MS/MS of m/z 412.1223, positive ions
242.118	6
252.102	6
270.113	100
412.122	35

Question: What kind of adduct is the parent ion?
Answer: [M+H]+
Question: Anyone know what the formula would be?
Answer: C22H21NO5S
Question: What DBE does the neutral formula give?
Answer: 13
Question: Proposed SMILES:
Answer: COc1ccc2c(c1)CCCN2C(=O)c1ccc(CS(=O)(=O)c2ccccc2)o1
Question: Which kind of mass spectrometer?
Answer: Bruker timsTOF Pro 2
Question: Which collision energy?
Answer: 20 eV
Question: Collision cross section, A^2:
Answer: 199.7
